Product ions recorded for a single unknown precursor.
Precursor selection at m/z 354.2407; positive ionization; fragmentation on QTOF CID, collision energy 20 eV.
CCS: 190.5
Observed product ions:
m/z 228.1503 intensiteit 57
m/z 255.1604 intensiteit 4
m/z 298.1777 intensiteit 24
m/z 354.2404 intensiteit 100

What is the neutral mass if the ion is [M+H]+? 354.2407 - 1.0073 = 353.2334 Da.
Got 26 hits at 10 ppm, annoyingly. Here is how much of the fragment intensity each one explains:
C16H28FN7O -1.5 ppm, 67%
C19H27N7 +1.8 ppm, 100%
C18H31F4NO -2.1 ppm, 72%
C23H31NO2 -5.8 ppm, 67%
C12H32N7O3P +8.5 ppm, 67%
Top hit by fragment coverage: C19H27N7 [+1.8 ppm, RDBE 10]
Peak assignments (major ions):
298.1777 C15H20N7+, loss of butene (C4H8)
228.1503 C14H18N3+, loss of C5H10N4
Conclusion: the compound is CCCc1c(NCc2nnnn2C(C)(C)C)cnn1-c1ccccc1C, formula C19H27N7.
